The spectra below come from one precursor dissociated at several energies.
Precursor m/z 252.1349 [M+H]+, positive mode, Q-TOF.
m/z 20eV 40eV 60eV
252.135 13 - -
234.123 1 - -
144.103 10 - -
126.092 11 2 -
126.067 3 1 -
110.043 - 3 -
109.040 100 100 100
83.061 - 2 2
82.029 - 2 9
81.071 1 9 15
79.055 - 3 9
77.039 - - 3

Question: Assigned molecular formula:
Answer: C12H17N3O3
Question: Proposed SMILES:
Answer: Cc1[nH]ncc1C(=O)NC1CCC(C(=O)O)CC1
Question: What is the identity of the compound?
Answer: 4-(5-methyl-1H-pyrazole-4-amido)cyclohexane-1-carboxylic acid
